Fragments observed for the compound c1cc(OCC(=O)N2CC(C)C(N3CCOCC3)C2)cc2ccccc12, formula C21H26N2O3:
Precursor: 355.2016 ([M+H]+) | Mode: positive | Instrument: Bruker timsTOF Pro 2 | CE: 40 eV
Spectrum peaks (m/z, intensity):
84.0809:295[C5H10N+] 100.0761:197[C5H10NO+] 110.0603:192[C6H8NO+] 112.0760:167[C6H10NO+] 125.0839:247[C7H11NO+] 127.0546:226[C10H7+] 127.0890:194 129.0704:558[C10H9+] 157.0653:999[C11H9O+] 169.1339:288[C9H17N2O+] 185.0601:186[C12H9O2+] 313.1554:188[C18H21N2O3+]
